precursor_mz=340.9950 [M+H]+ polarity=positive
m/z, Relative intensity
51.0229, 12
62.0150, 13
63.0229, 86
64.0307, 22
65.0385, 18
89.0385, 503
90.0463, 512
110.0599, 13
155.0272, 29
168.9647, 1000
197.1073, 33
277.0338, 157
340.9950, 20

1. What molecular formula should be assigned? C13H13BrN2O2S
2. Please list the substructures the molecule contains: sulfonamide, benzene ring, pyridine, aryl bromide
3. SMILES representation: Cc1ccc(NS(=O)(=O)Cc2ccc(Br)cc2)nc1
4. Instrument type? Orbitrap ID-X, MSn scans merged into one pseudo-MS2
5. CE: merged NCE 20/30/40/60
